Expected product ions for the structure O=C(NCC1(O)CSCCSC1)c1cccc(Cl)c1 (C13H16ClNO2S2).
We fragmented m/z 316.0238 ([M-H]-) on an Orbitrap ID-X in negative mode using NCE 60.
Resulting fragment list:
41.998 33 CNO-
58.995 100 C2H3S-
153.011 20 C8H6ClO-
154.006 47
165.011 19 C9H6ClO-
192.022 29 C10H7ClNO-
